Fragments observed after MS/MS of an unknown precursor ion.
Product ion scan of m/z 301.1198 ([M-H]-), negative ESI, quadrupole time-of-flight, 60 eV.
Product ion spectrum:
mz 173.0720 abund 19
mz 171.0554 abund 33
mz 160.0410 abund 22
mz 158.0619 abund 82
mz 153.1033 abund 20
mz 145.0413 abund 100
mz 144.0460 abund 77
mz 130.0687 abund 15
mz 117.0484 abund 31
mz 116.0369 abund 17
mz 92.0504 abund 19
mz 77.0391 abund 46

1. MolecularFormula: C16H18N2O4
2. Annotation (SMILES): c12ccccc1C(=O)N(CC(C)C)C1(C(=O)O)CCC(=O)N21
